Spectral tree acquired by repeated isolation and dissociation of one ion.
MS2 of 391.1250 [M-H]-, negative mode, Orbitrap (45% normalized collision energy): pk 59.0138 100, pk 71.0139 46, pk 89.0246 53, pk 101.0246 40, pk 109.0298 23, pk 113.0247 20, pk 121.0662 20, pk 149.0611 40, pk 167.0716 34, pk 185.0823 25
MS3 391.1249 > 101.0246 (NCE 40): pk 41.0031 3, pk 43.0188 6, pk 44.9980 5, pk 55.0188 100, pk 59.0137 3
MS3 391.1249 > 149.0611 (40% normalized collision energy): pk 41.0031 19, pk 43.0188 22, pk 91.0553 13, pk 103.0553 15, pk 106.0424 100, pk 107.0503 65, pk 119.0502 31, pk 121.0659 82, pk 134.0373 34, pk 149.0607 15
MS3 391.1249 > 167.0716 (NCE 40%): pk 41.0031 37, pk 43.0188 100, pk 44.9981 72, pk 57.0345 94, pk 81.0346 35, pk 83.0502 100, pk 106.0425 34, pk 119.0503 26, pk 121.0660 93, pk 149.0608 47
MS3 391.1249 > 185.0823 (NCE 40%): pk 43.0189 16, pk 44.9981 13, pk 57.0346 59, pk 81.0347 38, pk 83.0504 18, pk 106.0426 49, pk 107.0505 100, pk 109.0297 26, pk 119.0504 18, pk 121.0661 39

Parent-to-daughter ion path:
C16H23O11- -(C12H18O8)-> C4H5O3-
C16H23O11- -(C7H14O9)-> C9H9O2-
C16H23O11- -(C7H12O8)-> C9H11O3-
C16H23O11- -(C7H10O7)-> C9H13O4-
- Which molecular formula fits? C16H24O11
- Candidate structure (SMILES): CC1(O)CC(O)C2C(C(=O)O)=COC(OC3OC(CO)C(O)C(O)C3O)C21
- Compound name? Shanzhiside
